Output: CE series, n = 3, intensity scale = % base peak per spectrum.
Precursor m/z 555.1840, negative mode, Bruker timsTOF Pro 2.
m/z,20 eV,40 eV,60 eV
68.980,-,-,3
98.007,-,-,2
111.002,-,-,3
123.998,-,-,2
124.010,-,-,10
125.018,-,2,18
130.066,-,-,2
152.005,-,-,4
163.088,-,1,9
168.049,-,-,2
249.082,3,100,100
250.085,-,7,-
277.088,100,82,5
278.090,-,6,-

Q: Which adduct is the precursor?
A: [2M-H]-
Q: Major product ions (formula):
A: 277.088 C11H13N6OS-, 125.018 C5H5N2S-
Q: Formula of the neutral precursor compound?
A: C11H14N6OS
Q: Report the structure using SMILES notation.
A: CC(C(=O)NCc1nc(-c2nn[nH]n2)cs1)C1CC1
